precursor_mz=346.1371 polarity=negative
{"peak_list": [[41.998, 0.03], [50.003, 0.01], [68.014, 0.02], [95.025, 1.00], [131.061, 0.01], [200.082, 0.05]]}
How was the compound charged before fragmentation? [M-H]-. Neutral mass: 347.1445. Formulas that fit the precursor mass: C18H19F2N3O2 (-0.5 ppm), C19H23FNO2P (-1.9 ppm), C15H26ClN3O2S (+2.7 ppm), C21H18FN3O (+2.8 ppm), C21H21N3S (-3.6 ppm); 33 CHNOPSFCl formulas within 5 ppm. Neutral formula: C18H19F2N3O2. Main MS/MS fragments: 200.082 C11H10N3O-; 95.025 C4H3N2O-; 41.998 CNO-. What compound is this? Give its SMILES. O=C(Nc1cccc(Cn2cccnc2=O)c1)C1CCCC(F)(F)C1. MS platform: Orbitrap ID-X. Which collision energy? NCE 60%.
